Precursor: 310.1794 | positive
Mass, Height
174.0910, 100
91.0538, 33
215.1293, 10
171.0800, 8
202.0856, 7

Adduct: [M+H]+
Neutral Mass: 309.1729
Candidate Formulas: C15H24ClN5 (+0.3 ppm), C15H23F4NO (+1.8 ppm), C20H23NO2 (-2.4 ppm), C11H25FN5O2P (-2.8 ppm), C13H28FN3S2 (+4.1 ppm); 11 CHNOPSFCl formulas within 5 ppm
Formula: C20H23NO2
Fragments: 202.0856 C12H12NO2+; 174.0910 C11H12NO+; 171.0800 C12H11O+; 91.0538 C7H7+
Groups: lactam, benzene ring
Smiles: CCCOc1ccc(C2CC(=O)Nc3cc(C)c(C)cc32)cc1
Name: 6,7-dimethyl-4-(4-propoxyphenyl)-3,4-dihydro-1H-quinolin-2-one
Instrument: Orbitrap ID-X
Collision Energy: 30% (normalized)
